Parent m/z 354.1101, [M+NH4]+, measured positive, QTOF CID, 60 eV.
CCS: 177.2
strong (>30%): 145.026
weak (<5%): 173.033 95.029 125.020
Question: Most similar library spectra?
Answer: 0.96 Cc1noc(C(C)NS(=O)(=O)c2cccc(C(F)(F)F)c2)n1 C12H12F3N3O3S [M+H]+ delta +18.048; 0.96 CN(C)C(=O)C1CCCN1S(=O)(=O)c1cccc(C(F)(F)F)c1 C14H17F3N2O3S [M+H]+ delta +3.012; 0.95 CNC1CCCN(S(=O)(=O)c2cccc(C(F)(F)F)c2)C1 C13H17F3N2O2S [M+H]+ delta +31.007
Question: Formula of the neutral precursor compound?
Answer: C13H15F3N2O3S
Question: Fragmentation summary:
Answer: 145.026 C7H4F3+
Question: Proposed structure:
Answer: C(CN(CCC#N)S(=O)(=O)c1ccc(C(F)(F)F)cc1)OC
Question: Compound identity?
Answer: N-(2-cyanoethyl)-N-(2-methoxyethyl)-4-(trifluoromethyl)benzene-1-sulfonamide
